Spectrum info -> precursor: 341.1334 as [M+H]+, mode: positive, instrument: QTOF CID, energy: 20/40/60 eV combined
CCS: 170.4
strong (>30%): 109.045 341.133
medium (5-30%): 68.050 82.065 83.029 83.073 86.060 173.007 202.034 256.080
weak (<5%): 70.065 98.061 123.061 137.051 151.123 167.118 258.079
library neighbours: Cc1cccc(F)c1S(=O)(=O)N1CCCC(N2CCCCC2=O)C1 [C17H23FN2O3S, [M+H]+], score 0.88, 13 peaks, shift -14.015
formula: C16H21FN2O3S
diagnostic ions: 109.045 = fluorobenzyl
rdbe: 7
smiles: Cc1c(F)cccc1S(=O)(=O)N1CCCC(N2CCCC2=O)C1
